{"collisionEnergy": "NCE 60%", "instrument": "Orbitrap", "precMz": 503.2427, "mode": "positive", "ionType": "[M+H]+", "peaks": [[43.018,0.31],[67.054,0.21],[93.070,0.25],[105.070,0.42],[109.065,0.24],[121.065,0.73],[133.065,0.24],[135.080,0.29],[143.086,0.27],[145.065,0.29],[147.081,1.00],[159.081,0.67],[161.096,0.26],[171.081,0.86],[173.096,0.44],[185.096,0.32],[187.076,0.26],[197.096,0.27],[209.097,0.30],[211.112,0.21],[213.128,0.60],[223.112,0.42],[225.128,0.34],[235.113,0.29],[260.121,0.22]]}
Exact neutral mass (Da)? 502.2367. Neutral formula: C28H35FO7. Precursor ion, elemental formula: C28H36FO7+. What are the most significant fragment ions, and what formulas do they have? 171.081 C12H11O+; 147.081 C10H11O+; 121.065 C8H9O+.
